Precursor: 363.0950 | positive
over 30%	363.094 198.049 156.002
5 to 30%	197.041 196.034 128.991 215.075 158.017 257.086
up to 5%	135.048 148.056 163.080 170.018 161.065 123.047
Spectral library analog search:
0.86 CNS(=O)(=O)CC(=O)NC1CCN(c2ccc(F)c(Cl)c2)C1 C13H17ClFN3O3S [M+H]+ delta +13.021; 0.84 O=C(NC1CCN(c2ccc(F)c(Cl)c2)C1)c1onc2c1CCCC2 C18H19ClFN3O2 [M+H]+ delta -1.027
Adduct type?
[M+H]+
Formula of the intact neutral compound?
C15H20ClFN2O3S
Fragment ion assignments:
257.086 C12H15ClFN2O+, 215.075 C10H13ClFN2+, 198.049 C10H10ClFN+, 196.034 C10H8ClFN+, 158.017 C7H6ClFN+, 156.002 C7H4ClFN+, 148.056 C9H7FN+
Write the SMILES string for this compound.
CC(C)S(=O)(=O)CC(=O)NC1CCN(c2ccc(F)c(Cl)c2)C1
MS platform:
Bruker timsTOF Pro 2
Which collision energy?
stepped 20/40/60 eV
Collision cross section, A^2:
181.8
